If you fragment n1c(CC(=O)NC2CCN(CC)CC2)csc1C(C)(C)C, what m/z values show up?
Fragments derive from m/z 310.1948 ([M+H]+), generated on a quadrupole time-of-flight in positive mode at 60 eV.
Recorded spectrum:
strong:
84.0811	98.0061	112.1124	154.0692	167.0402	182.0640
medium:
70.9953	82.0648	110.0963	112.0215	152.0166	166.0322	181.0802
weak:
97.0884	124.0215	126.0014	139.0460
